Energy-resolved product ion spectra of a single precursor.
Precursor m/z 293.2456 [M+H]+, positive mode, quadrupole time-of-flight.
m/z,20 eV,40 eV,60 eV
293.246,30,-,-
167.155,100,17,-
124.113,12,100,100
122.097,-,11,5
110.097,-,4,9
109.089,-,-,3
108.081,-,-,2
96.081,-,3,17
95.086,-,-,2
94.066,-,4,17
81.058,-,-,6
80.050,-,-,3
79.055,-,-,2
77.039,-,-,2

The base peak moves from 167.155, C10H19N2+, at the lowest energy to 124.113, C8H14N+, at the highest.
Fragments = 167.155 C10H19N2+; 124.113 C8H14N+; 122.097 C8H12N+; 96.081 C6H10N+; 94.066 C6H8N+
Formula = C15H28N6
Name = 2-[(1-butyl-1H-1,2,3,4-tetrazol-5-yl)methyl]-7-methyl-2,7-diazaspiro[4.5]decane
Smiles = CCCCn1nnnc1CN1CCC2(CCCN(C)C2)C1
